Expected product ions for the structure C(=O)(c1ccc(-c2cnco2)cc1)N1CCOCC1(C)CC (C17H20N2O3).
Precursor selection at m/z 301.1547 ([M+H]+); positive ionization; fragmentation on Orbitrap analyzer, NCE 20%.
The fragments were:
44.0494/34 C2H6N+
69.0696/30 C5H9+
112.1118/27 C7H14N+
172.0392/601 C10H6NO2+
215.0815/1000 C12H11N2O2+
216.0655/166 C12H10NO3+
233.0922/157 C12H13N2O3+
301.1549/127 C17H21N2O3+
